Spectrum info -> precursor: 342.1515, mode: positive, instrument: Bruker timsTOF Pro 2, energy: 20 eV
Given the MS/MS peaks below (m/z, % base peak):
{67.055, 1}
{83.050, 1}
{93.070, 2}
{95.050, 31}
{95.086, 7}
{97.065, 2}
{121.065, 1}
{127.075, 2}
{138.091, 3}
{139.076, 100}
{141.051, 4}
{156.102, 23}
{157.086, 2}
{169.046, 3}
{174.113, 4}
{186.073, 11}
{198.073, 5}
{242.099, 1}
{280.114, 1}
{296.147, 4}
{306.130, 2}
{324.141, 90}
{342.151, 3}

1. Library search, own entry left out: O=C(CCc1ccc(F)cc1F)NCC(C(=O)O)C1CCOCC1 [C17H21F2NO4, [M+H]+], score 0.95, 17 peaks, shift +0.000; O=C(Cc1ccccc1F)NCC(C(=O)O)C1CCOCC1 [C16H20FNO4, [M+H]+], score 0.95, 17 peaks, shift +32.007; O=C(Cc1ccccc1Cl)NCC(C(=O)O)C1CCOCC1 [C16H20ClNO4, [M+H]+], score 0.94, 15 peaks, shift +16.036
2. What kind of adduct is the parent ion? [M+H]+
3. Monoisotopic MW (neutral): 341.1439
4. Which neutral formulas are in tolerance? C17H21F2NO4 (+1.1 ppm), C18H22F3NS (+5.0 ppm), C12H28ClN5S2 (-9.5 ppm); 48 CHNOPSFCl formulas within 10 ppm
5. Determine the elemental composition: C17H21F2NO4
6. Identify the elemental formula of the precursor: C17H22F2NO4+
7. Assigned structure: O=C(CCc1cccc(F)c1F)NCC(C(=O)O)C1CCOCC1
